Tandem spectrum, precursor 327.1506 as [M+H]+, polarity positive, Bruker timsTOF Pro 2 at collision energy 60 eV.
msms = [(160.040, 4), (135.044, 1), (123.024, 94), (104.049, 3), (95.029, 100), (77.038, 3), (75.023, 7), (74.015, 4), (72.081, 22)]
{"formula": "C19H19FN2O2", "groups": "amide; benzene ring; pyrrolidine; aryl fluoride", "smiles": "Cc1cccc(NC(=O)c2cccc(F)c2)c1C(=O)N1CCCC1", "name": "3-fluoro-N-[3-methyl-2-(pyrrolidine-1-carbonyl)phenyl]benzamide"}
